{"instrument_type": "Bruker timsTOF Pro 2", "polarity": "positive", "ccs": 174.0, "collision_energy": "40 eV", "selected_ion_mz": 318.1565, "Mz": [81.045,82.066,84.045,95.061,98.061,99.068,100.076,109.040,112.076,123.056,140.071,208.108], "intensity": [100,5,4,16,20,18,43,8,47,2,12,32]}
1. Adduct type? [M+H]+
2. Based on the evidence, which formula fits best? C15H19N5O3
3. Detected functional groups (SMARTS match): amide; morpholine; pyrazole
4. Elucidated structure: CC1OCCN(C(=O)Cn2cccn2)C1c1nc(C2CC2)no1
